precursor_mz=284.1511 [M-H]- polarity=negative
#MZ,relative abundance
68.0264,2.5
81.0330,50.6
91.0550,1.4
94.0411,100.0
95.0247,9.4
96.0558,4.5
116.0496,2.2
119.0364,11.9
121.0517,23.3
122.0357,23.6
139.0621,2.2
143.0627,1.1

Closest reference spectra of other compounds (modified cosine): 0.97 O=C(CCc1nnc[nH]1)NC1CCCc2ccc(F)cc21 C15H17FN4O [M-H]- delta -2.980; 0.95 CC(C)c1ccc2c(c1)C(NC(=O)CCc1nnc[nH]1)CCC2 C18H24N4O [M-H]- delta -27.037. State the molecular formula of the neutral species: C15H19N5O. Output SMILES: CN1Cc2ccccc2C(NC(=O)CCc2nnc[nH]2)C1. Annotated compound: N-(2-methyl-1,2,3,4-tetrahydroisoquinolin-4-yl)-3-(4H-1,2,4-triazol-3-yl)propanamide. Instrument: Bruker timsTOF Pro 2. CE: 60 eV. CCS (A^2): 169.7.
